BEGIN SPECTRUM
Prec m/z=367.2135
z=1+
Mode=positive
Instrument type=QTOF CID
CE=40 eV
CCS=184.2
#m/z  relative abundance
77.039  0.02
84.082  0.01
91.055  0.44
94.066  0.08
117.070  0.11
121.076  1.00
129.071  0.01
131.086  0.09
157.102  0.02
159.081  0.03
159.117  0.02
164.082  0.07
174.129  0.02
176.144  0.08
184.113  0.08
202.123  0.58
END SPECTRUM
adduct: [M+H]+
formula: C21H26N4O2
smiles: CC1CCN(C(=O)C(=O)NC2CCc3cn[nH]c3C2)CC1c1ccccc1
